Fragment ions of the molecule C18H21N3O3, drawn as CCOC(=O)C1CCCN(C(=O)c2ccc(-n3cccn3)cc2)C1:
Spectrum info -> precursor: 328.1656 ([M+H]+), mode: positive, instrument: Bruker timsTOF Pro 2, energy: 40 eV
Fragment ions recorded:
ms2 = {171.056: 1.000, 143.061: 0.214, 116.050: 0.083, 142.053: 0.025}
Ion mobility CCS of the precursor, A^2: 179.6
